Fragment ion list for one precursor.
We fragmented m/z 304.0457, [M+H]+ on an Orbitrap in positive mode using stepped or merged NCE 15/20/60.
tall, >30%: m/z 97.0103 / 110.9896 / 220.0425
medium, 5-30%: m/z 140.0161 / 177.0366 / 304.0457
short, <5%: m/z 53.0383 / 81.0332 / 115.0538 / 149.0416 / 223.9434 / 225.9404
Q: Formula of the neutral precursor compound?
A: C15H13NO2S2
Q: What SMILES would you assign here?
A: O=C(c1ccsc1)N(Cc1ccoc1)Cc1cccs1
